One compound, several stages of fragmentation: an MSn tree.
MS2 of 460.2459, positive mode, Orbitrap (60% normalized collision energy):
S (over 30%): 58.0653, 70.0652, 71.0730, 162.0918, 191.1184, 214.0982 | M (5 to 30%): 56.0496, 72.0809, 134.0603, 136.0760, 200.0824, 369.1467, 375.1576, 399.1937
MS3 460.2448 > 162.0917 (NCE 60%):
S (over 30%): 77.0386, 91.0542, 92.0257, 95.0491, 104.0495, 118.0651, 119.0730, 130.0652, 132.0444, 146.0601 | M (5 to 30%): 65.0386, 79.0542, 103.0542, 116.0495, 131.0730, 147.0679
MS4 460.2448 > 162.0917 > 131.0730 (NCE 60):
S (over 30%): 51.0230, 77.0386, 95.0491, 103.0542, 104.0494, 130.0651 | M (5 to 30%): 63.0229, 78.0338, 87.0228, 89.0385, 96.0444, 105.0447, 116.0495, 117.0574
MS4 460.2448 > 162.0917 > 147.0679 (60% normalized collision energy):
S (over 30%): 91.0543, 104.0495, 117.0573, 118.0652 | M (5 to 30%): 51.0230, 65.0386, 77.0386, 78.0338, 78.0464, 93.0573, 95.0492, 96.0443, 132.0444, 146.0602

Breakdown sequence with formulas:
C25H30N7O2+ -(C15H18N6O)-> C10H12NO+ -(CH3O)-> C9H9N+
C25H30N7O2+ -(C15H18N6O)-> C10H12NO+ -(CH3)-> C9H9NO+
Question: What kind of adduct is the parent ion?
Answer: [M+H]+
Question: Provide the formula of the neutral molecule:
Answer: C25H29N7O2
Question: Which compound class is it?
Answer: Diazinanes / Piperazines
Question: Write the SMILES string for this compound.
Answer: COc1cc(N2CCN(C)CC2)ccc1Nc1ncc2c(n1)N(C)c1ccccc1C(=O)N2C
Question: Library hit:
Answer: ERK5-IN-1
